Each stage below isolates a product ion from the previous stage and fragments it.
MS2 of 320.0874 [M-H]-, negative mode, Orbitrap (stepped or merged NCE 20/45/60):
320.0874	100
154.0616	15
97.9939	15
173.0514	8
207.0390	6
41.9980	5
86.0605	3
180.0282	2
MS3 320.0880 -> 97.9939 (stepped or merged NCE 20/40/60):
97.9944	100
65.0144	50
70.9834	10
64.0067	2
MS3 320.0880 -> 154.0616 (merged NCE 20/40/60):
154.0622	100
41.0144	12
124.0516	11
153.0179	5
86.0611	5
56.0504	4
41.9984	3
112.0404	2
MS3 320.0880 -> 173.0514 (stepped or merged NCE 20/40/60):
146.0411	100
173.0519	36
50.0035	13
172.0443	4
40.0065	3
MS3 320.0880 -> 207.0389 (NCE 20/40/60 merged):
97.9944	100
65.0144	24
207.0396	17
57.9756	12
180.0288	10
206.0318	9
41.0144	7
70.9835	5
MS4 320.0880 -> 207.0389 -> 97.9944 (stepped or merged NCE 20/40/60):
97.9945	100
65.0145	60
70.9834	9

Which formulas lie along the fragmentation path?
C15H15FN3O2S- -(C12H13FNO2)-> C3H2N2S-
C15H15FN3O2S- -(C5H7NO2)-> C10H8FN2S- -(C7H6F)-> C3H2N2S-
- Deduce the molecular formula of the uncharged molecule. C15H16FN3O2S
- Top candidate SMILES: O=C(Nc1ncc(Cc2cccc(F)c2)s1)N1CCOCC1
